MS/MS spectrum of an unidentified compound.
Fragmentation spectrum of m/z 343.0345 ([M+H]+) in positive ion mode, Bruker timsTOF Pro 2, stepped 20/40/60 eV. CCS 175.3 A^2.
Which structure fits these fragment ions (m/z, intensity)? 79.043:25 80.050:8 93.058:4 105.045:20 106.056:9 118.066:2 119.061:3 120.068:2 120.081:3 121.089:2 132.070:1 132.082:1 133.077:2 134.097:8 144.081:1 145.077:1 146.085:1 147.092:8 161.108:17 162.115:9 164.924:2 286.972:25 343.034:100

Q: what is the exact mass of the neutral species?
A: 342.0263
Q: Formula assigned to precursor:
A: C14H16ClN2O2S2+
Q: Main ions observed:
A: 286.972 C10H8ClN2O2S2+; 105.045 C6H5N2+; 79.043 C5H5N+
Q: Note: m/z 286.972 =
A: C10H8ClN2O2S2+
Q: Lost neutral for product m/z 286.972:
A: C4H8
Q: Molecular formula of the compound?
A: C14H15ClN2O2S2
Q: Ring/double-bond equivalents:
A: 8
Q: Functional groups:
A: sulfonamide, pyridine, thiophene, aryl chloride
Q: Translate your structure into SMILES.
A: C1N(S(=O)(=O)c2sccc2Cl)C(c2ccncc2)C1(C)C
